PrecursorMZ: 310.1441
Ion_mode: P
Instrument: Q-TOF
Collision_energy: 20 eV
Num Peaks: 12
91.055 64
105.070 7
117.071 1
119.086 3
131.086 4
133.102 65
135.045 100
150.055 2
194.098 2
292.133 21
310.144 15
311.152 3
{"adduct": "[M+H]+", "candidate_formulas": "C19H19NO3 (+1.1 ppm), C12H24FN3OS2 (+7.6 ppm), C16H23NO3S (-9.8 ppm); 32 CHNOPSFCl formulas within 10 ppm", "formula": "C19H19NO3", "precursor_ion": "C19H20NO3+", "fragments": "292.133 C19H18NO2+, 135.045 C8H7O2+, 133.102 C10H13+, 105.070 C8H9+, 91.055 C7H7+", "diagnostic_ions": "91.055 = benzyl/tropylium", "groups": "carboxylic acid; amide; benzene ring", "name": "3-{[2-(1-phenylcyclopropyl)acetamido]methyl}benzoic acid", "smiles": "OC(=O)c1cccc(CNC(=O)CC2(c3ccccc3)CC2)c1"}
